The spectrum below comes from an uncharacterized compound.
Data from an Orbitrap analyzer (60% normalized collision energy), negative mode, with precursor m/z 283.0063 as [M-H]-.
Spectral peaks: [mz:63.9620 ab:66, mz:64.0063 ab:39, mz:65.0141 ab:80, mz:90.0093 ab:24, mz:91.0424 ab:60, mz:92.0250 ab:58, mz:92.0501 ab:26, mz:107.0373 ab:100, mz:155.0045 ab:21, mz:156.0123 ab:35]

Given [M-H]-, one obtains M = 283.0063 + 1.0073 = 284.0136 Da.
Formula: C10H9ClN4O2S, +0.4 ppm, RDBE 8 (one of 25 candidates at 5 ppm).
Key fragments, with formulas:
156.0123 C6H6NO2S-, loss of C4H2ClN3
92.0501 C6H6N-, loss of C4H2ClN3O2S
92.0250 C4H2N3-, loss of C6H6ClNO2S
91.0424 C6H5N-, loss of C4H3ClN3O2S
63.9620 O2S-, loss of C10H8ClN4
Fragment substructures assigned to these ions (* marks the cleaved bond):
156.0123 *S(=O)(=O)c1ccc(N)cc1
92.0501 *c1ccc(N)cc1
92.0250 *Nc1cncc(*)n1
91.0424 *c1ccc(N)cc1
Matched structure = Sulfaclozine, C10H9ClN4O2S, Nc1ccc(S(=O)(=O)Nc2cncc(Cl)n2)cc1
